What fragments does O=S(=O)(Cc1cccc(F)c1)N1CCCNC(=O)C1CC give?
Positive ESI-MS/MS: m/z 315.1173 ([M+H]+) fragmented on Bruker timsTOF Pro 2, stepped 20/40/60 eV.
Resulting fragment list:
83.0295 : 9; 109.0454 : 100 = C7H6F+; 141.1028 : 3 = C7H13N2O+; 152.0876 : 4; 180.1191 : 34; 223.1614 : 13; 244.0811 : 2 = C11H15FNO2S+; 251.1562 : 4; 287.1233 : 20 = C13H20FN2O2S+
Collision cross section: 164.8
